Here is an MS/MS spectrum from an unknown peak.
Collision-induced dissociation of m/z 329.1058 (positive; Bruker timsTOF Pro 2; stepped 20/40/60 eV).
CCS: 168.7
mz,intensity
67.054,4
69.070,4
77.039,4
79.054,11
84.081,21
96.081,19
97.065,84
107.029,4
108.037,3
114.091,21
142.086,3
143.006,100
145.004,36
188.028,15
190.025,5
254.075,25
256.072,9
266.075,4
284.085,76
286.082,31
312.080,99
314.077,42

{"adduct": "[M+H]+", "fragments": "312.080 C15H16ClFNO3+, 284.085 C14H16ClFNO2+, 254.075 C13H14ClFNO+, 143.006 C7H5ClF+, 97.065 C6H9O+", "neutral_losses": "H3N (ammonia) to 312.080, CH3NO (formamide (or NH3 + CO)) to 284.085", "formula": "C15H18ClFN2O3", "groups": "amide; benzene ring; aryl fluoride; aryl chloride", "smiles": "NC(=O)C1(CNC(=O)Cc2c(F)cccc2Cl)CCOCC1"}
